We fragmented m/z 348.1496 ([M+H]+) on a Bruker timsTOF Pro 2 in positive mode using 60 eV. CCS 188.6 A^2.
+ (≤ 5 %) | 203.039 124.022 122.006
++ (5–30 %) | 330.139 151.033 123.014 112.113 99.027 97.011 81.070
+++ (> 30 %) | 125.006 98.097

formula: C16H21N5O2S
smiles: Cc1ccc(C(=O)Nc2ncn(CC(=O)N3CCCCCC3)n2)s1
